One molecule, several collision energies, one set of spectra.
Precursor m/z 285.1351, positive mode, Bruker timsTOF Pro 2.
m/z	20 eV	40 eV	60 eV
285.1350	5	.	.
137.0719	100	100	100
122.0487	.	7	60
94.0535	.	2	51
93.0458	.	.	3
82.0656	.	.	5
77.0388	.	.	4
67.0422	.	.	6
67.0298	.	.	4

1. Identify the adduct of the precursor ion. [M+H]+
2. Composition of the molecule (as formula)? C15H16N4O2
3. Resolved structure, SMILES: C1C(=O)Nc2ccccc2N1C(=O)c1cc(C(C)C)[nH]n1
4. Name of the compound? 4-[5-(propan-2-yl)-1H-pyrazole-3-carbonyl]-1,2,3,4-tetrahydroquinoxalin-2-one
